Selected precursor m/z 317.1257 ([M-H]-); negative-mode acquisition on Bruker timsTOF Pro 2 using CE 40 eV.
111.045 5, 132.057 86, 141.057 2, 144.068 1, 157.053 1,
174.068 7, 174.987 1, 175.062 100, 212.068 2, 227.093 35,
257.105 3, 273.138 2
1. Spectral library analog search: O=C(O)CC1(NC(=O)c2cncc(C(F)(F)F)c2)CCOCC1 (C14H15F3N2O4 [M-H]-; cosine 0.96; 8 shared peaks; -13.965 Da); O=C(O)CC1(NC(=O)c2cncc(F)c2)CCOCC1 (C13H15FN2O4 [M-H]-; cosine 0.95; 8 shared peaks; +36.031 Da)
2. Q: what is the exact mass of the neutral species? 318.1328
3. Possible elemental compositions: C15H18N4O4 (+0.5 ppm), C15H24ClFN2S (-0.9 ppm), C11H22F3N2O3P (+3.0 ppm); 44 CHNOPSFCl formulas within 10 ppm
4. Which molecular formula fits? C15H18N4O4
5. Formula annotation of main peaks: 257.105 C13H13N4O2-; 227.093 C12H11N4O-; 175.062 C8H7N4O-; 132.057 C7H6N3-; 111.045 C6H7O2-
6. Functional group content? carboxylic acid; amide; pyridine; pyrazole
7. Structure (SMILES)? Cc1[nH]nc2ncc(C(=O)NC3(CC(=O)O)CCOCC3)cc12
